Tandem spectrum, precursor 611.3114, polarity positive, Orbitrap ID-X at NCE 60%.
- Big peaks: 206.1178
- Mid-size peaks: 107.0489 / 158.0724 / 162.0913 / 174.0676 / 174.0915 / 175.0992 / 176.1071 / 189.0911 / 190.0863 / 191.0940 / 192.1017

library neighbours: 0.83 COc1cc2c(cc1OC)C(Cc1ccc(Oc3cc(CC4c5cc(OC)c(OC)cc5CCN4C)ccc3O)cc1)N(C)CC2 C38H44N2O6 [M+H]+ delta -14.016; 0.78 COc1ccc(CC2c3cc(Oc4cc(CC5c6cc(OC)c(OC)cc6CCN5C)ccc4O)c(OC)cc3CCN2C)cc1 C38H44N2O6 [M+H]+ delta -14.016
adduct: [M+H]+
formula: C37H42N2O6
fragments: 206.1178 C12H16NO2+; 190.0863 C11H12NO2+; 107.0489 C7H7O+
diagnostic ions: 107.0489 = hydroxybenzyl
class: Benzylisoquinolines
smiles: COc1cc2c(cc1OC)C(Cc1ccc(O)c(Oc3cc4c(cc3OC)CCN(C)C4Cc3ccc(O)cc3)c1)N(C)CC2
name: Liensinine
main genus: Nelumbo
